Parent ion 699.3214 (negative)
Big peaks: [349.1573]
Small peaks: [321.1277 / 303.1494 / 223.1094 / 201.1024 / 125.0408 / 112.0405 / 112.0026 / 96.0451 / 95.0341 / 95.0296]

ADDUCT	[2M-H]-
NEUTRAL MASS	350.1642
FORMULA	C18H23FN2O4
FRAGMENTS	349.1573 C18H22FN2O4-; 223.1094 C11H15N2O3-; 112.0405 C5H6NO2-
SMILES	Fc1ccc(COC2CCN(C(=O)C3CCC(C(=O)O)N3)CC2)cc1
INSTRUMENT	Bruker timsTOF Pro 2
COLLISION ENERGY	60 eV
CCS	258.0
